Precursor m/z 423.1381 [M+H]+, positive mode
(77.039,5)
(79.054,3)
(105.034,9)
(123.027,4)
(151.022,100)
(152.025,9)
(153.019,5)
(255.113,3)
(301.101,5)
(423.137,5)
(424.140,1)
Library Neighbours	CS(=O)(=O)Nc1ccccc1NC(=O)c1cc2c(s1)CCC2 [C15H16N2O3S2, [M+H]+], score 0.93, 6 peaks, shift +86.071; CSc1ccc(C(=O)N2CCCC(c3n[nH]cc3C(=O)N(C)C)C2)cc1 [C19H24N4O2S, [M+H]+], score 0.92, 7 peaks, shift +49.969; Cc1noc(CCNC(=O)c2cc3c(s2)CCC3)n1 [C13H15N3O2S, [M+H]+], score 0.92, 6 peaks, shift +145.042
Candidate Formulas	C23H22N2O4S (+1.9 ppm), C14H23ClN6O7 (-2.0 ppm), C16H32Cl2O6S (+2.7 ppm), C19H28ClFO5S (-5.2 ppm); 224 CHNOPSFCl formulas within 10 ppm
Formula	C23H22N2O4S
Precursor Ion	C23H23N2O4S+
Groups	amide; methoxy; benzene ring; thiophene
Name	N-(4-benzamido-2,5-dimethoxyphenyl)-4H,5H,6H-cyclopenta[b]thiophene-2-carboxamide
Smiles	COc1cc(NC(=O)c2cc3c(s2)CCC3)c(OC)cc1NC(=O)c1ccccc1
Instrument	Bruker timsTOF Pro 2
Collision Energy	20/40/60 eV combined
Ccs	212.9
